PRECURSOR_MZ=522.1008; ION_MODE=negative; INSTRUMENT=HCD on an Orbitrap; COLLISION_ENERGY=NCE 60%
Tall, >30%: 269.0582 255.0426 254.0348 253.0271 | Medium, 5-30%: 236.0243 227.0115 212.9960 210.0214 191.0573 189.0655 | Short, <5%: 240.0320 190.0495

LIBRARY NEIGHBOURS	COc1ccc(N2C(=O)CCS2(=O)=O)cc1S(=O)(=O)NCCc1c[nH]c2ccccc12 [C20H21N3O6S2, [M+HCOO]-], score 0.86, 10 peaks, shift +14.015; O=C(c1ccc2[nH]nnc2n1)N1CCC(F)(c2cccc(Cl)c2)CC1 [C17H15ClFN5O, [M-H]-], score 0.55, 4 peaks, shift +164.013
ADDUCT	[M+HCOO]-
FORMULA	C21H23N3O6S2
RDBE	12
GROUPS	lactam; methoxy; sulfonamide; benzene ring; indole
SMILES	COc1ccc(N2C(=O)C(C)CS2(=O)=O)cc1S(=O)(=O)NCCc1c[nH]c2ccccc12
